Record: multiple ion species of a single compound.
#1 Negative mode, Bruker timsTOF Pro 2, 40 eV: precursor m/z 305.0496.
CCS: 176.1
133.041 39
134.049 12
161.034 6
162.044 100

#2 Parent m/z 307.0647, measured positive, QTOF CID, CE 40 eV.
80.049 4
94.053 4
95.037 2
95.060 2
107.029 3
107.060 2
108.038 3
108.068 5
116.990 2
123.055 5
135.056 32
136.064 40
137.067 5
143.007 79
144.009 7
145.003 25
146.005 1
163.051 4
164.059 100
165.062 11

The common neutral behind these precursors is 306.0569 from 305.0496 as [M-H]-; 306.0574 from 307.0647 as [M+H]+.
- Provide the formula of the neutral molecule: C15H12ClFN2O2
- MS2 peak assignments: from the [M+H]+ precursor, 164.059 C8H8N2O2+, 143.007 C7H5ClF+, 136.064 C7H8N2O+, 135.056 C7H7N2O+, 123.055 C6H7N2O+
- Structure, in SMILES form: O=C1COc2cc(NCc3ccc(F)c(Cl)c3)ccc2N1
